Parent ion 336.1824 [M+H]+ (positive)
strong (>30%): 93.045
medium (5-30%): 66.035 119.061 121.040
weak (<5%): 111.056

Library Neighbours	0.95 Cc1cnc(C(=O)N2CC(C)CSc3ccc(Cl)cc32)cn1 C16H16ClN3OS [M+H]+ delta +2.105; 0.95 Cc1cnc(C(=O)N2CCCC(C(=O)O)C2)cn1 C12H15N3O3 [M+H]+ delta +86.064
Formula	C19H21N5O
Groups	amide; benzene ring; piperidine; imidazole
Name	1-{[1-(5-methylpyrazine-2-carbonyl)piperidin-3-yl]methyl}-1H-1,3-benzodiazole
Smiles	Cc1cnc(C(=O)N2CCCC(Cn3cnc4ccccc43)C2)cn1
Instrument	Bruker timsTOF Pro 2
Collision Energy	60 eV
Ccs	182.8
